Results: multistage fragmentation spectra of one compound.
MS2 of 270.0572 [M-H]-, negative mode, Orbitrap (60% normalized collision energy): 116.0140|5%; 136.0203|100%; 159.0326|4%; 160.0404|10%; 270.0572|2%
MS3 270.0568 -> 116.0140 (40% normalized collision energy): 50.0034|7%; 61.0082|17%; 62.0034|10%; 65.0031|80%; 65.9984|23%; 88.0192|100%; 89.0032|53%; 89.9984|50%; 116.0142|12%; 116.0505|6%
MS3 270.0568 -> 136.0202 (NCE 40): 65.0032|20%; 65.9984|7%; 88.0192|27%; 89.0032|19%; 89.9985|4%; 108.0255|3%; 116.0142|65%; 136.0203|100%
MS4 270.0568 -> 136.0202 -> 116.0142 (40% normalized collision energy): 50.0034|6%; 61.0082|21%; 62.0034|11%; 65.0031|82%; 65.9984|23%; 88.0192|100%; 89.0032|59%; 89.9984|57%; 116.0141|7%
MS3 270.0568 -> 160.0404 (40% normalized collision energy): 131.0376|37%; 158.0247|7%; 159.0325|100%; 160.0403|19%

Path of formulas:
C15H9FNO3- -(C8H7FO2)-> C7H2NO-
C15H9FNO3- -(C6H3FO)-> C9H6NO2-
FORMULA: C15H10FNO3
CLASS: Organoheterocyclic compounds > Azoles > Oxazoles
SMILES: C=Cc1cc(O)cc2nc(-c3ccc(O)c(F)c3)oc12
NAME: Prinaberel
